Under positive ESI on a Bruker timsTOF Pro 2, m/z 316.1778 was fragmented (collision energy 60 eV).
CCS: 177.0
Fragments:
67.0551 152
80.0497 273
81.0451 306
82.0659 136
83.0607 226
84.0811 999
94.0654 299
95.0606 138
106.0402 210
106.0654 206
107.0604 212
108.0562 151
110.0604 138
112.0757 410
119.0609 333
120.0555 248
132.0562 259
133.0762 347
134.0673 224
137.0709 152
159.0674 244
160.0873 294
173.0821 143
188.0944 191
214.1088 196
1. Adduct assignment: [M+H]+
2. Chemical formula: C16H21N5O2
3. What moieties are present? ester; piperidine; imidazole
4. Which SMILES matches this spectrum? CCOC(=O)C1CCCN(c2cncc(-n3ccnc3C)n2)C1
5. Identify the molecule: ethyl 1-[6-(2-methyl-1H-imidazol-1-yl)pyrazin-2-yl]piperidine-3-carboxylate
